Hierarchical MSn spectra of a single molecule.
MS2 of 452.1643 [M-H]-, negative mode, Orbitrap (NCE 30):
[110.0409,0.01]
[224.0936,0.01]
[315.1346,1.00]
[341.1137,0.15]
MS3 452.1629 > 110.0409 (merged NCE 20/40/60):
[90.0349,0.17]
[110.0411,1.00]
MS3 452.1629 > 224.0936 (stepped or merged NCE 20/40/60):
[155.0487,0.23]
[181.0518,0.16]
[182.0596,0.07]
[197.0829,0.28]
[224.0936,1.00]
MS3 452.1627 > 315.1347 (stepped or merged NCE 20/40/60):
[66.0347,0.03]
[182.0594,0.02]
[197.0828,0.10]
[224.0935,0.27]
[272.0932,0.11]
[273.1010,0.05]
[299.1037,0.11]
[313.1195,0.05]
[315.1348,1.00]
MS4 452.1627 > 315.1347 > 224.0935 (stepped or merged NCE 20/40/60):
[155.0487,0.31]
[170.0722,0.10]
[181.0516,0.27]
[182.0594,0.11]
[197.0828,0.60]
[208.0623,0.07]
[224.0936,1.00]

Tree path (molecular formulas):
C25H19FN7O- -(C19H14N6O)-> C6H5FN-
C25H19FN7O- -(C13H9FN2O)-> C12H10N5-
C25H19FN7O- -(C7H4FNO)-> C18H15N6- -(C6H5N)-> C12H10N5-
Formula: C25H20FN7O
Smiles: Cn1cc(-c2ccc3c(Nc4cccc(NC(=O)Nc5cccc(F)c5)c4)ncnc3c2)cn1
Name: SP-96
